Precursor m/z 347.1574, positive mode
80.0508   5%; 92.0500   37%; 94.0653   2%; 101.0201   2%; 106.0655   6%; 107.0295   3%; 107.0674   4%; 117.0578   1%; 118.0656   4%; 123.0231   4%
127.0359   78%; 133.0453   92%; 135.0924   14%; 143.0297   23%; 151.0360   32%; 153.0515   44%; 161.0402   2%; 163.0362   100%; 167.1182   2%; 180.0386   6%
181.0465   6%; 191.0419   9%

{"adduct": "[M+H]+", "neutral_mass": "346.1493", "candidate_formulas": "C14H23F5N2S (-0.3 ppm), C19H20F2N2O2 (+2.4 ppm), C14H26F3O4P (-5.7 ppm), C14H18F4N6 (-8.0 ppm); 65 CHNOPSFCl formulas within 10 ppm", "formula": "C19H20F2N2O2", "fragments": "163.0362 C10H5F2+, 153.0515 C9H7F2+, 133.0453 C9H6F+, 127.0359 C7H5F2+, 92.0500 C6H6N+", "groups": "amide, methoxy, benzene ring, pyridine, aryl fluoride", "smiles": "N(CCOC)(Cc1ccccn1)C(=O)C1CC1c1ccc(F)cc1F", "name": "2-(2,4-difluorophenyl)-N-(2-methoxyethyl)-N-[(pyridin-2-yl)methyl]cyclopropane-1-carboxamide", "instrument": "Bruker timsTOF Pro 2", "collision_energy": "60 eV", "ccs": "177.4"}
